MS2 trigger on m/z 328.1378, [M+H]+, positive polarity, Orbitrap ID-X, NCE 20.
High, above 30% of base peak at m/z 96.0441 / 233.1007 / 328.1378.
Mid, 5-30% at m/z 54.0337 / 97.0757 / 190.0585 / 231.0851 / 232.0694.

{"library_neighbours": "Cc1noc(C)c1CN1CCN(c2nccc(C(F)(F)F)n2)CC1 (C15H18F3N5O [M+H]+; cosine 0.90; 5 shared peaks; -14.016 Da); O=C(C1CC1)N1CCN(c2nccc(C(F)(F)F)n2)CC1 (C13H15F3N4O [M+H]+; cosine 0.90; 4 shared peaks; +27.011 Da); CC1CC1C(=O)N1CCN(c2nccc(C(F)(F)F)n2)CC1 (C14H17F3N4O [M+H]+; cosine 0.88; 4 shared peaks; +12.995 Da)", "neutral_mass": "327.1307", "candidate_formulas": "C14H16F3N5O (-0.5 ppm), C11H23ClFN5OS (+2.9 ppm), C13H23F2NO4S (-3.2 ppm), C15H21NO7 (-3.9 ppm); 21 CHNOPSFCl formulas within 5 ppm", "formula": "C14H16F3N5O", "fragments": "233.1007 C9H12F3N4+; 231.0851 C9H10F3N4+; 190.0585 C7H7F3N3+; 97.0757 C5H9N2+; 96.0441 C5H6NO+; 54.0337 C3H4N+", "smiles": "c1(C(F)(F)F)ccnc(N2CCN(Cc3cnoc3C)CC2)n1"}
